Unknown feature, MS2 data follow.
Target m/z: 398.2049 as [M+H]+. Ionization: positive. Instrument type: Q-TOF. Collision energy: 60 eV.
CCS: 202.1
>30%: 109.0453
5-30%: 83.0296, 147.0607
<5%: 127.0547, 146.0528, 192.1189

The [M+H]+ assignment implies a neutral mass of 398.2049 - 1.0073 = 397.1976 Da.
Exam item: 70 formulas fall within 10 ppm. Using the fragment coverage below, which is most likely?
C20H26F3N3O2 -0.2 ppm, 100%
C25H29ClFN +0.9 ppm, 100%
C23H25F2N3O +2.7 ppm, 100%
C26H24FN3 +5.5 ppm, 100%
Fragments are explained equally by C23H25F2N3O and C26H24FN3; identified formula C23H25F2N3O (+2.7 ppm, RDBE 12).
Major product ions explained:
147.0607 C10H8F+, loss of C13H18FN3O
127.0547 C10H7+, loss of C13H19F2N3O
109.0453 C7H6F+, loss of C16H20FN3O; fluorobenzyl
Cleavage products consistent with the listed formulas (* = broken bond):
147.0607 *C1C2Cc3cc(F)ccc3C12
127.0547 *c1ccc2c(c1)CC1C(*)C21
109.0453 *Cc1ccc(F)cc1
These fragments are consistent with 3-{4-fluoro-1H,1aH,6H,6aH-cyclopropa[a]inden-1-yl}-1-{1-[(4-fluorophenyl)methyl]piperidin-4-yl}urea, C23H25F2N3O (O=C(NC1CCN(Cc2ccc(F)cc2)CC1)NC1C2Cc3cc(F)ccc3C21).
